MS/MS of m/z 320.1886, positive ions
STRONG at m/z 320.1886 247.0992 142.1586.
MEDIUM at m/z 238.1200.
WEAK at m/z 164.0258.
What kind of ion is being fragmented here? [M+H]+. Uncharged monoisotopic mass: 319.1815. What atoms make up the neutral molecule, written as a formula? C18H26ClN3. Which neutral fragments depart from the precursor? C4H11N (diethylamine) to 247.0992. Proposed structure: CCN(CC)CCCC(C)Nc1ccnc2cc(Cl)ccc12. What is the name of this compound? Chloroquine. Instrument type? Orbitrap ID-X. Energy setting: NCE 20%.
